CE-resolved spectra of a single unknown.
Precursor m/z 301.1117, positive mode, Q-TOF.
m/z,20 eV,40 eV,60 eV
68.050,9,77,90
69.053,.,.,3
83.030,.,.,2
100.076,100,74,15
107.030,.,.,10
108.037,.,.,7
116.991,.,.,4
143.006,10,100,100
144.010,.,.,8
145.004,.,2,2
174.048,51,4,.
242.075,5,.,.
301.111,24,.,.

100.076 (C5H10NO+) dominates at low energy and 143.006 (C7H5ClF+) at high energy.
{"adduct": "[M+H]+", "fragments": "174.048 C8H10ClFN+; 143.006 C7H5ClF+; 100.076 C5H10NO+; 68.050 C4H6N+", "formula": "C14H18ClFN2O2", "smiles": "COC1CNC(C(=O)N(C)Cc2ccc(F)cc2Cl)C1"}
